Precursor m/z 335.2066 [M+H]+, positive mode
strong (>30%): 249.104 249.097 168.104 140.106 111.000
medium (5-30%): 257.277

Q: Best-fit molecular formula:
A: C17H26N4O3
Q: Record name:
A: 3-methyl-N-[5-(oxan-4-yl)-1H-pyrazol-3-yl]-2-(2-oxopyrrolidin-1-yl)butanamide
Q: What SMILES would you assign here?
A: CC(C)C(C(=O)Nc1cc(C2CCOCC2)[nH]n1)N1CCCC1=O
Q: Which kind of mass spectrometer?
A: Bruker timsTOF Pro 2
Q: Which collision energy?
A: stepped 20/40/60 eV
